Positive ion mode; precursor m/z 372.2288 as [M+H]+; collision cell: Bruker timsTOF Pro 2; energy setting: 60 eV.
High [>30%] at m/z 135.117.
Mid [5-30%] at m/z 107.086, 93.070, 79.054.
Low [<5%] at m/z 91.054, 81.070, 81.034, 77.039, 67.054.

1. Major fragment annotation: 135.117 C10H15+; 107.086 C8H11+; 93.070 C7H9+
2. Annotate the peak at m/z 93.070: C7H9+
3. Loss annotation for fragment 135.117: C11H15N3O3
4. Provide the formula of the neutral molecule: C21H29N3O3
5. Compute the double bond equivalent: 9
6. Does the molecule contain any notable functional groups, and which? amide, urea, piperazine, furan
7. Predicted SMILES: C12CC3CC(C1)CC(C(=O)N1CCN(C(=O)NCc4ccco4)CC1)(C3)C2
